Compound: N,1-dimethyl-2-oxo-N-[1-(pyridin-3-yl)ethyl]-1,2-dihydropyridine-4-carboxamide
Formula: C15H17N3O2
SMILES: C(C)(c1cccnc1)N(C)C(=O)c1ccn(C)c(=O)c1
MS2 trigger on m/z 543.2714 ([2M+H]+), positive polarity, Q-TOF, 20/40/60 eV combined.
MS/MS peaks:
82.063  3.4; 106.066  2.4; 135.093  2.8; 151.076  33.5; 167.082  4.5; 167.084  12.6; 272.141  100.0
CCS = 222.0
